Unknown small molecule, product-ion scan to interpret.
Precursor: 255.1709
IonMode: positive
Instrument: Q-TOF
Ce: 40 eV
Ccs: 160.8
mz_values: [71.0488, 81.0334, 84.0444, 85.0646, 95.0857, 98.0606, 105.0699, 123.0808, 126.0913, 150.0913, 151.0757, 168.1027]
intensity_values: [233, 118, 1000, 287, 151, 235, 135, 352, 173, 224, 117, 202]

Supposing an [M+H]+ ion, M works out to 255.1709 - 1.0073 = 254.1636 Da.
Considering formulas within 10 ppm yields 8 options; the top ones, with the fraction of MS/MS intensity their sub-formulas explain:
C13H22N2O3 +2.3 ppm, 100%
C8H23ClN6O +5.7 ppm, 10%
C7H23N6O2P +6.3 ppm, 48%
C11H19FN6 -7.5 ppm, 83%
Anyone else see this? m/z 168.1027 fits C9H14NO2+ from C13H22N2O3 but nothing from C11H19FN6.
C13H22N2O3 was retained as the molecular formula: +2.3 ppm, RDBE 4, best fragment agreement.
Main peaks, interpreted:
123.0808 C8H11O+, loss of C5H12N2O2
98.0606 C5H8NO+, loss of C8H15NO2
85.0646 C5H9O+, loss of C8H14N2O2
84.0444 C4H6NO+, loss of C9H17NO2
71.0488 C4H7O+, loss of C9H16N2O2
Structure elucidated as CC(C)C(=O)NC1CCC(=O)NC1C1CCCO1; its formula is C13H22N2O3.
